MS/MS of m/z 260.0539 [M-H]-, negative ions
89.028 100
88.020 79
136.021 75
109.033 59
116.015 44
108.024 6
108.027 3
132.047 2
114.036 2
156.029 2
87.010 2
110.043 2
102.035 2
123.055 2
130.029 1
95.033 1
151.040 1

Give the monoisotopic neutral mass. 261.0613
Formulas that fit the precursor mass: C8H15Cl2F2N3 (+0.3 ppm), C11H10F3NO3 (-0.4 ppm), C9H7N7O3 (+0.5 ppm), C6H14ClF2N5S (-5.6 ppm), C7H6F3N7O (+9.9 ppm); 30 CHNOPSFCl formulas within 10 ppm
What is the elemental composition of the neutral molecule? C11H10F3NO3
Annotated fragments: 136.021 C7H3FNO-; 109.033 C6H4FN-; 108.024 C6H3FN-; 89.028 C6H3N-
What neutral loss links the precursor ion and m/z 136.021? C4H6F2O2
Functional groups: ester; amide; benzene ring; aryl fluoride
Please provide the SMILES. CC(=O)Nc1ccc(F)c(C(=O)OCC(F)F)c1
MS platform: Bruker timsTOF Pro 2
Which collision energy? 60 eV
CCS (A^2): 154.2
